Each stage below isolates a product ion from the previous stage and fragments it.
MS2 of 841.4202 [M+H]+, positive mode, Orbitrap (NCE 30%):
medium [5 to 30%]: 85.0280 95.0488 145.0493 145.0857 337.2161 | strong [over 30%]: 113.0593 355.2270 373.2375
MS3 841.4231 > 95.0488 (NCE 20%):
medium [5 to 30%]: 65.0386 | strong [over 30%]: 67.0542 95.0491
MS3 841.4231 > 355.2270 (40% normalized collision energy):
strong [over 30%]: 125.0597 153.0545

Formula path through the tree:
C42H65O17+ -(C36H58O16)-> C6H7O+
C42H65O17+ -(C19H34O14)-> C23H31O3+
FORMULA: C42H64O17
CLASS: Organooxygen compounds / Carbohydrates and carbohydrate conjugates
SMILES: COC1CC(OC2CCC3(C)C(CCC45CCC(C6=CC(=O)OC6)C(C)(CCC43)C5=O)C2)OC(C)C1OC1OC(COC2OC(CO)C(O)C(O)C2O)C(O)C(O)C1O
